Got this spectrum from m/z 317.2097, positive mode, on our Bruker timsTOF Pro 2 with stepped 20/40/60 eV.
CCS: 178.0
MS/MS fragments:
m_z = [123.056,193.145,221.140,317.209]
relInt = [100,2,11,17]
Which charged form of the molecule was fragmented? [M+H]+. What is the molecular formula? C16H24N6O. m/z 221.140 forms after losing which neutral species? C5H8N2. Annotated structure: Cc1nn(C)cc1C(=O)N1CCCCC1c1n[nH]c(C(C)C)n1.
